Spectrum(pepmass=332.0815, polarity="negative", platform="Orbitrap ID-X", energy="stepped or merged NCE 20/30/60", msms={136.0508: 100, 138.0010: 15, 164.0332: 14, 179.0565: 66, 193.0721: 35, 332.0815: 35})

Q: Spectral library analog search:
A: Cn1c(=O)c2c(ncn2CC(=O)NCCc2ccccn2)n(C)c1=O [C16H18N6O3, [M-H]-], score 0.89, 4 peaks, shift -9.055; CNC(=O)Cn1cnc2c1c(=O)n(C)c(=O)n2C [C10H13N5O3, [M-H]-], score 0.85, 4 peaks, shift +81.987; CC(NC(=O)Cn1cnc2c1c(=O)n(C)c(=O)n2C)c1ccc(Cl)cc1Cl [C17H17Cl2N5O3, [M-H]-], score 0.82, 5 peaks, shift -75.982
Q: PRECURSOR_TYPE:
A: [M-H]-
Q: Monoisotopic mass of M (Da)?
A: 333.0896
Q: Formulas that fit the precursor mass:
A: C14H15N5O3S (-2.4 ppm), C8H14F3N5O6 (-2.5 ppm), C13H20Cl2F3NO (+4.1 ppm), C8H20ClN5O5S (+4.2 ppm); 35 CHNOPSFCl formulas within 5 ppm
Q: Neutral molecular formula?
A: C14H15N5O3S
Q: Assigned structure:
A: Cn1c(=O)c2c(ncn2CC(=O)NCc2ccsc2)n(C)c1=O
